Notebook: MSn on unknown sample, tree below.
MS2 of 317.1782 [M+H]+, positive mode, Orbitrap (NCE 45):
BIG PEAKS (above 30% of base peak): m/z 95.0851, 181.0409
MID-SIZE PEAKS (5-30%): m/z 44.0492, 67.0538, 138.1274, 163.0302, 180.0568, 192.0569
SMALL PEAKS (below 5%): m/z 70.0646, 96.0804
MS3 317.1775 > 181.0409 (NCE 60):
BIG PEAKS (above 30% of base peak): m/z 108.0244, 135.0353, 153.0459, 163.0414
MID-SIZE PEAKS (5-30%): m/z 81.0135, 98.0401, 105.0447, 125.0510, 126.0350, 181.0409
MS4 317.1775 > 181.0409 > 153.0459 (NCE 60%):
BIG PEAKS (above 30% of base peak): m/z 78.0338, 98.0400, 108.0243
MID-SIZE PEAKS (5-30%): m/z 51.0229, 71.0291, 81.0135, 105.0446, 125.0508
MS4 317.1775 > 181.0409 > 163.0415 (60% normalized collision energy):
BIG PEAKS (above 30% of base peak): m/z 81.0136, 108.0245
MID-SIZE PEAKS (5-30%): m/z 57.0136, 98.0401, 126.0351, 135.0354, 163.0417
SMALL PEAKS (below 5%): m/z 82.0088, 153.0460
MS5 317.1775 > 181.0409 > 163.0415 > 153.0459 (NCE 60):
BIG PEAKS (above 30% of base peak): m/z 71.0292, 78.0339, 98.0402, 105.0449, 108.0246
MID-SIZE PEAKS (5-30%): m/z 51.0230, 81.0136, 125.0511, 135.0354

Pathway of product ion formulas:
C17H22FN4O+ -(C6H17FN2)-> C11H5N2O+ -(CO)-> C10H5N2+
So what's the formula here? C17H21FN4O. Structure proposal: c12cc(F)cc(C(=O)N3CCCC34CCN(C)CC4)c1nc[nH]2.
